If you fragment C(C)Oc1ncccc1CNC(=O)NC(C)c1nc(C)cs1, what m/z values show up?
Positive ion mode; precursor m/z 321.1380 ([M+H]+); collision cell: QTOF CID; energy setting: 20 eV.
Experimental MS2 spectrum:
{"productMz": [108.045, 126.038, 136.076, 143.065, 153.103, 169.044, 321.139], "relInt": [4, 100, 23, 44, 15, 45, 3]}
CCS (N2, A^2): 174.3
